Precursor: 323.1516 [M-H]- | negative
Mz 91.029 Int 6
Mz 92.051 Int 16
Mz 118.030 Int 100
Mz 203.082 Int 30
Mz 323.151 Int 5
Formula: C18H20N4O2
Fragments: 203.082 C11H11N2O2-; 118.030 C7H4NO-; 92.051 C6H6N-; 91.029 C5H3N2-
Rdbe: 11
Smiles: CCCNC(=O)c1ccc(NC(=O)c2ccnc(C3CC3)n2)cc1
Instrument: Bruker timsTOF Pro 2
Collision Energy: 40 eV
Ccs: 193.1
